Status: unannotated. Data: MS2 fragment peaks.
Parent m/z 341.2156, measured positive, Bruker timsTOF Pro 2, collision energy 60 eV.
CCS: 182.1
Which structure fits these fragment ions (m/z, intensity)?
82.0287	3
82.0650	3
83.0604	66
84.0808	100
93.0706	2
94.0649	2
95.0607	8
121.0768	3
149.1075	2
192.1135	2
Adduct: [M+H]+
Neutral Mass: 340.2075
Precursor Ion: C17H27F2N4O+
Fragments: 95.0607 C5H7N2+, 84.0808 C5H10N+, 83.0604 C4H7N2+, 82.0650 C5H8N+
Diagnostic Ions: 84.0808 = tetrahydropyridinium (piperidine type)
Formula: C17H26F2N4O
Rdbe: 6
Groups: urea, piperidine, pyrazole
Smiles: Cn1nccc1C1CCCCN1C(=O)NCC1CCC(F)(F)CC1
